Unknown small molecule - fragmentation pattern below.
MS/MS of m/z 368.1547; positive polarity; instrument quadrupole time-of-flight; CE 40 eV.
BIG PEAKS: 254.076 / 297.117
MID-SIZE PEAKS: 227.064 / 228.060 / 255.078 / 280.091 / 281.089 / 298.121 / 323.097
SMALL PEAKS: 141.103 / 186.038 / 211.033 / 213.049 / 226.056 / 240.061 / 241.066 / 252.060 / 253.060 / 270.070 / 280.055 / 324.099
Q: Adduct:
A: [M+H]+
Q: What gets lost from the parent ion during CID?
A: C2H7N (dimethylamine or ethylamine) to 323.097
Q: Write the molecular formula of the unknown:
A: C19H21N5OS
Q: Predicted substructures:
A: urea; benzene ring; piperazine; thiophene; pyrimidine
Q: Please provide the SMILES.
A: CCNC(=O)N1CCN(c2ncnc3sc(-c4ccccc4)cc23)CC1
